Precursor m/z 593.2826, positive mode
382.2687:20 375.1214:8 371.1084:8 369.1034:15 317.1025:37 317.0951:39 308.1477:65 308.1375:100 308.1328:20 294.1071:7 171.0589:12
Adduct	[2M+Na]+
Neutral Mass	285.1477
Formula	C16H19N3O2
Fragments	308.1375 C16H19N3NaO2+
Rdbe	9
Instrument	Bruker timsTOF Pro 2
Collision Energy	20/40/60 eV combined
Ccs	242.6
